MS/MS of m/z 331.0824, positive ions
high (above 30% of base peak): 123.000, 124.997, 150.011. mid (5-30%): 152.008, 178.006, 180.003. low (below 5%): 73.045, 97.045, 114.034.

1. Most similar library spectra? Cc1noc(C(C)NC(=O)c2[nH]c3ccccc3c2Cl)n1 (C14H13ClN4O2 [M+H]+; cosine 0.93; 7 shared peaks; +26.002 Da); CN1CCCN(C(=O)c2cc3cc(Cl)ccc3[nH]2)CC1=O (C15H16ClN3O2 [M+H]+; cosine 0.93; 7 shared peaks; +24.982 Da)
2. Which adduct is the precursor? [M+H]+
3. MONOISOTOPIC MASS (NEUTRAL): 330.0747
4. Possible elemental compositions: C17H18Cl2F2 (-0.7 ppm), C15H14ClF3N2O (+1.4 ppm), C10H12ClFN8O2 (-1.4 ppm), C14H6N10O (+7.6 ppm); 84 CHNOPSFCl formulas within 10 ppm
5. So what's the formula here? C15H14ClF3N2O
6. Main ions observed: 178.006 C9H5ClNO+; 97.045 C6H6F+
7. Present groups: amide; benzene ring; indole; trifluoromethyl; aryl chloride
8. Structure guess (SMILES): O=C(c1[nH]c2ccccc2c1Cl)N1CC(CCC(F)(F)F)C1
9. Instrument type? Bruker timsTOF Pro 2
10. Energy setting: 60 eV
11. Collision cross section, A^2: 169.9
